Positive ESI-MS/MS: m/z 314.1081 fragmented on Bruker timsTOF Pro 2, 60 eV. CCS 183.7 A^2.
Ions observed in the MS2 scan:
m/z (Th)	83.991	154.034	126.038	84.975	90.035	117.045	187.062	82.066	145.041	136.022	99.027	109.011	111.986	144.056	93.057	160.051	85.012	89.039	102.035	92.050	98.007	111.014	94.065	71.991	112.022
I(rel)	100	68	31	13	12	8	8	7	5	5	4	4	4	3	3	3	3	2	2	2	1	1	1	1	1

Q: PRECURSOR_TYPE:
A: [M+H]+
Q: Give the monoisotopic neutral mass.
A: 313.0997
Q: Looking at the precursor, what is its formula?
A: C15H16N5OS+
Q: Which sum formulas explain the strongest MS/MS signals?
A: 187.062 C9H7N4O+, 154.034 C7H8NOS+, 136.022 C7H6NS+, 126.038 C6H8NS+, 111.986 C4H2NOS+, 109.011 C6H5S+, 90.035 C6H4N+, 83.991 C3H2NS+
Q: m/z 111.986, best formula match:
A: C4H2NOS+
Q: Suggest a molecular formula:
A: C15H15N5OS
Q: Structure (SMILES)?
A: CC(C)c1nc(C(=O)Nc2cccc(-c3nnc[nH]3)c2)cs1
